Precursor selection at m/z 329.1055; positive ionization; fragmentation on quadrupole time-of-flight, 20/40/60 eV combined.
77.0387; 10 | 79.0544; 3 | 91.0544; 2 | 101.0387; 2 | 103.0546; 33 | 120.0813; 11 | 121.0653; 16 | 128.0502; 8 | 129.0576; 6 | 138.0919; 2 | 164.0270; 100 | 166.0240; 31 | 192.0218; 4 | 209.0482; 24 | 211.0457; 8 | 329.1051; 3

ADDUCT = [M+H]+
NEUTRAL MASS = 328.0979
CANDIDATE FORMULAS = C9H19ClFN6O2P (+0.8 ppm), C18H17ClN2O2 (+1.1 ppm), C8H15ClF2N8O2 (+2.3 ppm), C14H15F3N4S (+3.9 ppm); 70 CHNOPSFCl formulas within 10 ppm
FORMULA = C18H17ClN2O2
FRAGMENTS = 209.0482 C10H10ClN2O+, 164.0270 C9H7ClN+, 121.0653 C8H9O+, 120.0813 C8H10N+, 103.0546 C8H7+
SMILES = O=C(Cc1c[nH]c2ccc(Cl)cc12)NC(CO)c1ccccc1
